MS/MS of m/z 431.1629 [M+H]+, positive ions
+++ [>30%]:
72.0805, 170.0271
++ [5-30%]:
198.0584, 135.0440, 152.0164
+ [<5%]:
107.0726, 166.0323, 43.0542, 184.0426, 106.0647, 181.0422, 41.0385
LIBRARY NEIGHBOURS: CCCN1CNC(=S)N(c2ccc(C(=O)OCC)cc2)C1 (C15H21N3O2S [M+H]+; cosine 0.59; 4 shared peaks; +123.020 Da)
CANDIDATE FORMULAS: C24H23N4O2P (-0.6 ppm), C22H26N2O5S (-1.4 ppm), C20H25F3N2O3S (+4.2 ppm), C26H26N2S2 (+4.4 ppm); 102 CHNOPSFCl formulas within 5 ppm
FORMULA: C22H26N2O5S
RDBE: 11
GROUPS: ester, amide, tertiary amine, benzene ring, thiophene
SMILES: CCOC(=O)c1c(NC(=O)Cc2ccc3c(c2)OCO3)sc2c1CCN(C(C)C)C2
INSTRUMENT: Orbitrap ID-X
COLLISION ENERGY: NCE 60
